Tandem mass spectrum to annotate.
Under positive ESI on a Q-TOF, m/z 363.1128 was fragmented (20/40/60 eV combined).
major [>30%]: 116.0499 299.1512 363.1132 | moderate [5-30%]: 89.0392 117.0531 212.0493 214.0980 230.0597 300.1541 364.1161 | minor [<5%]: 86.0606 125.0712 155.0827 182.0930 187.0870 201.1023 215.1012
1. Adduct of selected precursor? [M+H]+
2. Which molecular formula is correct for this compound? C16H18N4O4S
3. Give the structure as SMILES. CCc1nnc(C2CN(S(=O)(=O)Cc3cccc(C#N)c3)CCO2)o1
